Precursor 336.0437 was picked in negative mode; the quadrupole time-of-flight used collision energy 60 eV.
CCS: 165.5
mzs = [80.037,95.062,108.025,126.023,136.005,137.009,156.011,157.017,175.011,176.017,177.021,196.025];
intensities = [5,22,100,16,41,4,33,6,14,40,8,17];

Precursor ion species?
[M-H]-
Computed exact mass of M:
337.0508
Molecular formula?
C12H11F4N3O2S
Fragment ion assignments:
108.025 C6H3FN-, 95.062 C5H7N2-, 80.037 C4H4N2-
Structure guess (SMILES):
N(c1ccc(F)cc1C(F)(F)F)S(=O)(=O)c1cnn(CC)c1
